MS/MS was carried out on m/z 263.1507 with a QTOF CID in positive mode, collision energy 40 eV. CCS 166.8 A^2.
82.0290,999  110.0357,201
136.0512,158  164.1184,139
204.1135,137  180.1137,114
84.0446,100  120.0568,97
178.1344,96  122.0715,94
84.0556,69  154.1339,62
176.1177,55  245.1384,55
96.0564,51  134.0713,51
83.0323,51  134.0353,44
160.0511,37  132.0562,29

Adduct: [M+H]+. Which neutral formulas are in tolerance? C13H18N4O2 (+1.7 ppm), C10H19FN4O3 (-2.7 ppm), C13H26OS2 (+3.5 ppm), C12H22O6 (+6.8 ppm); 8 CHNOPSFCl formulas within 10 ppm. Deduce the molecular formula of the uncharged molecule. C13H18N4O2. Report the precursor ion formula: C13H19N4O2+. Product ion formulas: 180.1137 C9H14N3O+, 164.1184 C9H14N3+, 122.0715 C6H8N3+, 120.0568 C6H6N3+, 110.0357 C4H4N3O+, 84.0556 C3H6N3+, 84.0446 C4H6NO+, 82.0290 C4H4NO+. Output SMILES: CCC(CC)c1cc(NC(=O)c2cc(C)no2)[nH]n1.
